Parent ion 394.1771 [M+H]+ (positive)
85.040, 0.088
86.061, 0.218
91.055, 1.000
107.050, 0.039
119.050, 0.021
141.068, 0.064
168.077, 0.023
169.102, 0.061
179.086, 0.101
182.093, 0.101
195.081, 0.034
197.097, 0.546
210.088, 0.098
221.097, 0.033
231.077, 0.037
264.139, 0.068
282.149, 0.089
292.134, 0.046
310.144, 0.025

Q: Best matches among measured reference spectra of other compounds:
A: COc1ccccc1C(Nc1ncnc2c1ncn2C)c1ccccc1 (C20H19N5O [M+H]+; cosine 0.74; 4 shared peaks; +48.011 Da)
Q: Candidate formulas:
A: C22H23N3O4 (+2.5 ppm), C13H30Cl2FN5O3 (-2.9 ppm), C16H31ClF3NO2S (-4.6 ppm), C15H30ClF2NO6 (-8.0 ppm); 97 CHNOPSFCl formulas within 10 ppm
Q: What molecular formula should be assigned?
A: C22H23N3O4
Q: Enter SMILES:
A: O=C(COc1ccccc1Cc1ccccc1)N1CC(O)CC1c1nnc(C)o1
Q: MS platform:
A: Bruker timsTOF Pro 2
Q: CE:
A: 40 eV
Q: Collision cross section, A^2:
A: 273.0
